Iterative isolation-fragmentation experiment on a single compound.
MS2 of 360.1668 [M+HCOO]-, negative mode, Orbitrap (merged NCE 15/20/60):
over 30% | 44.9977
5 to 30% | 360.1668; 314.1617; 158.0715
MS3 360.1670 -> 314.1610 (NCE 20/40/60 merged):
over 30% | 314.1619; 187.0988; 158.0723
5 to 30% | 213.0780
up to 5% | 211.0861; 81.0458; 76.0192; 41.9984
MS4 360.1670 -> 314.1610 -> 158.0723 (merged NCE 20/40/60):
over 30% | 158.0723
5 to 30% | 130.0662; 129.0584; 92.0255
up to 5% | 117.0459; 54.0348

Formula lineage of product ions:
C17H22N5O4- -(CH2O2)-> C16H20N5O2- -(C7H12N2O2)-> C9H8N3-
1. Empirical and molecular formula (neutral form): C16H21N5O2
2. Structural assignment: Cn1nccc1-c1ccc(CNC(=O)NC2CCOCC2)cn1
